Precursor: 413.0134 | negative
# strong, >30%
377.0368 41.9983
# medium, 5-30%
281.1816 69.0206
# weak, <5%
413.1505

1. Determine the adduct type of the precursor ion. [M+Cl]-
2. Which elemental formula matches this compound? C14H15BrN6O2
3. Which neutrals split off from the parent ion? ClH (hydrogen chloride) to 377.0368
4. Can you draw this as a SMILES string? CC(C)C(Oc1ccc(Br)cc1)c1noc(Cn2cnnn2)n1
5. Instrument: Orbitrap ID-X, MSn scans merged into one pseudo-MS2
6. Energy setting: merged NCE 15/20/40/60
